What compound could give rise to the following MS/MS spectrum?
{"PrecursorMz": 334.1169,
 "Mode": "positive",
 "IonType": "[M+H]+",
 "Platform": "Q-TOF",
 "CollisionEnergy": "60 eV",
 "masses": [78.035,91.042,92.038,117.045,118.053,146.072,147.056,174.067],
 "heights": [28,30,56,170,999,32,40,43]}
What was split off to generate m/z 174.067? C8H7F3
Formula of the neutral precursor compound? C17H14F3N3O
Report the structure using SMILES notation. CN(C(=O)c1ccc2nccn2c1)C(c1ccccc1)C(F)(F)F
Any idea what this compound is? N-methyl-N-(2,2,2-trifluoro-1-phenylethyl)imidazo[1,2-a]pyridine-6-carboxamide
